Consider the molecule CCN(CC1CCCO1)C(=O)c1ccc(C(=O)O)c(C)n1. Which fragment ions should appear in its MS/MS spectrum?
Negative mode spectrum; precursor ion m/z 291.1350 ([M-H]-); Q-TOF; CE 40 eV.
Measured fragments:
# +++ [> 30 %]
163.0876 [C9H11N2O-] 92.0507 [C6H6N-] 247.1459 [C14H19N2O2-]
# ++ [5–30 %]
90.0348 [C6H4N-] 144.0832
